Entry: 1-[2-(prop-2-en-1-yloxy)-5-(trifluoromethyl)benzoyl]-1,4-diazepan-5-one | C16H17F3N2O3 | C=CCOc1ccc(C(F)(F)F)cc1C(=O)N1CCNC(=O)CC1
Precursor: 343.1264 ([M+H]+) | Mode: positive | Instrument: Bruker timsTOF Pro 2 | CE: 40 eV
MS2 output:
201.016	100	C9H4F3O2+
165.051	47	C10H7F2+
189.016	45	C8H4F3O2+
153.052	36	C9H7F2+
173.058	34	C9H8F3+
97.076	30	C5H9N2+
133.045	30
229.047	29	C11H8F3O2+
